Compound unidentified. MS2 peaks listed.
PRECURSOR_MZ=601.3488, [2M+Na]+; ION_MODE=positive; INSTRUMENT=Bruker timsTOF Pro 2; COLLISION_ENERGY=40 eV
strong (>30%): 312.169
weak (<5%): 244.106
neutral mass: 289.1790
precursor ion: C32H46N6NaO4+
fragments: 312.169 C16H23N3NaO2+
formula: C16H23N3O2
rdbe: 7
groups: amide
smiles: O=C(CCc1nnc(C2CCCC2)o1)N1CCC12CCC2
name: 1-{1-azaspiro[3.3]heptan-1-yl}-3-(5-cyclopentyl-1,3,4-oxadiazol-2-yl)propan-1-one
